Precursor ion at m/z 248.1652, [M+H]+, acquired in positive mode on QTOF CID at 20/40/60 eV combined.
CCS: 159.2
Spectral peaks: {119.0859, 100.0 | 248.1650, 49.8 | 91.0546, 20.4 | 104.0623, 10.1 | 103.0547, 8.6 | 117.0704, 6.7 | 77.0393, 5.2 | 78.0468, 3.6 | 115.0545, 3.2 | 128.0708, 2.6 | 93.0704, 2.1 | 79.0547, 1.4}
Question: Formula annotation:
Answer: C15H21NO2
Question: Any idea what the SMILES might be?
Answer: CCc1cccc(CN2CCC(C(=O)O)CC2)c1
Question: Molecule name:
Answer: 1-[(3-ethylphenyl)methyl]piperidine-4-carboxylic acid
